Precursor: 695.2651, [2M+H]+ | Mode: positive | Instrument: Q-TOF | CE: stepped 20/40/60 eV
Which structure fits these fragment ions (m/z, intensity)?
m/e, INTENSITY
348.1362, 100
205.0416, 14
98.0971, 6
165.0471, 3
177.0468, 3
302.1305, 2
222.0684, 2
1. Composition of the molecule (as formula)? C17H18FN3O4
2. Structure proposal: O=C(O)C1(NC(=O)Cn2cnc3ccc(F)cc3c2=O)CCCCC1
